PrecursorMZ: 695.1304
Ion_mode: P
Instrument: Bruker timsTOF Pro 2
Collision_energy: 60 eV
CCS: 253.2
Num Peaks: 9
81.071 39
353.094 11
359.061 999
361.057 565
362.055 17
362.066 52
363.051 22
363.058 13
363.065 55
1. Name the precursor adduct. [2M+Na]+
2. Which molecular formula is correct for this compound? C16H17ClN2O2S
3. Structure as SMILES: c1cc(Cl)ccc1-c1nc(CC(=O)NCC2CCCO2)cs1
